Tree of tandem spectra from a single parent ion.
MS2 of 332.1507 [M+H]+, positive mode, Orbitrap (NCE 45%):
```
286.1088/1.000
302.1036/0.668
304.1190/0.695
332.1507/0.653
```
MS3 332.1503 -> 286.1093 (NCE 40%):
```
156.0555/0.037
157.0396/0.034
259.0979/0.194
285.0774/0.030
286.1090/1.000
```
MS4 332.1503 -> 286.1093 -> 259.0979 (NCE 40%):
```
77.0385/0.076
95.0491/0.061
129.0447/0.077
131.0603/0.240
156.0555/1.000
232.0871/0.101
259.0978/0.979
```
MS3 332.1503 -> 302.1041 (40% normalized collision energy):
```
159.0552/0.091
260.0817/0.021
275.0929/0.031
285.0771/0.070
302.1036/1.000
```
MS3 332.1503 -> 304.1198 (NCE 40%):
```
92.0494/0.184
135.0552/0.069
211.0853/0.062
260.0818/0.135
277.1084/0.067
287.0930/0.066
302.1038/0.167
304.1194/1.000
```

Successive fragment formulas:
C19H18N5O+ -(C2H6O)-> C17H12N5+ -(CHN)-> C16H11N4+
C19H18N5O+ -(C2H6)-> C17H12N5O+
C19H18N5O+ -(C2H4)-> C17H14N5O+
FORMULA: C19H17N5O
SMILES: C(C)Oc1ccccc1Nc1ncnc2c1cnn2-c1ccccc1
